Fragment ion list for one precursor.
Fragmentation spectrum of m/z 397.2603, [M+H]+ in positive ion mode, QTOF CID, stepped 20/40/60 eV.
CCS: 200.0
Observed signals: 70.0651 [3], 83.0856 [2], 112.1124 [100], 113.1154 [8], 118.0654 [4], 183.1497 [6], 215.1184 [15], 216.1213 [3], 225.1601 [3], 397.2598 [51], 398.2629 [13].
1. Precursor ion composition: C23H33N4O2+
2. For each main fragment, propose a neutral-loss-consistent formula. 215.1184 C13H15N2O+; 183.1497 C10H19N2O+; 112.1124 C7H14N+
3. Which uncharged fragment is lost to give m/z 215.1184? C10H18N2O
4. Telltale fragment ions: 70.0651 = pyrrolinium (proline/pyrrolidine immonium)
5. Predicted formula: C23H32N4O2
6. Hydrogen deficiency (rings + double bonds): 10
7. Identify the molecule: 1-[3-(3,5-dimethyl-1-phenyl-1H-pyrazol-4-yl)morpholin-4-yl]-2-(3,3-dimethylpyrrolidin-1-yl)ethan-1-one
8. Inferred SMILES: Cc1nn(-c2ccccc2)c(C)c1C1COCCN1C(=O)CN1CCC(C)(C)C1
